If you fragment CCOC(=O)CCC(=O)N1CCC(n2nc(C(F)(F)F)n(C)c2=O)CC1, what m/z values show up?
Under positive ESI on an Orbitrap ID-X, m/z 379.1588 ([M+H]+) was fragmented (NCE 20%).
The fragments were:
333.116	100	C13H16F3N4O3+
129.054	10	C6H9O3+
379.158	8	C15H22F3N4O4+
251.111	7	C9H14F3N4O+
101.023	5	C4H5O3+
